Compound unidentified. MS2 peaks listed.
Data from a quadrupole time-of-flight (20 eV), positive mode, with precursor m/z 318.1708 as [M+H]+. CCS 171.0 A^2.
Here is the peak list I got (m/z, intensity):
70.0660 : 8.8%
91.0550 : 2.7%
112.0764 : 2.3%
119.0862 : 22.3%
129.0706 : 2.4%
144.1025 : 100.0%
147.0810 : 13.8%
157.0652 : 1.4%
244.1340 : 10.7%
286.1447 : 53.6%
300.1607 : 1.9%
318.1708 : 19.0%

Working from [M+H]+: M = 318.1708 - 1.0073 = 317.1635 Da.
Of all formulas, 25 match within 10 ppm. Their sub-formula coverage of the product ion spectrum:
C11H23N7O2S +0.4 ppm, 98%
C18H23NO4 +2.6 ppm, 100%
C8H21F2N7O4 +3.8 ppm, 98%
C12H24N5O3P +5.8 ppm, 98%
C11H20FN7O3 +7.4 ppm, 98%
Top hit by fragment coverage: C18H23NO4 [+2.6 ppm, RDBE 8]
Subformula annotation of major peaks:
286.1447 C17H20NO3+, loss of methanol (CH4O)
244.1340 C15H18NO2+, loss of C3H6O2
147.0810 C10H11O+, loss of C8H13NO3
144.1025 C7H14NO2+, loss of C11H10O2
119.0862 C9H11+, loss of C9H13NO4
Which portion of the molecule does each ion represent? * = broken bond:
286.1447 *C(=O)CC1CCCN1C(=O)C1(c2ccccc2)CC(O)C1
244.1340 *C1CCCN1C(=O)C1(c2ccccc2)CC(O)C1
147.0810 *C1(c2ccccc2)CC(O)C1
144.1025 *N1CCCC1CC(=O)OC
Hence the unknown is COC(=O)CC1CCCN1C(=O)C1(c2ccccc2)CC(O)C1, corresponding to C18H23NO4.
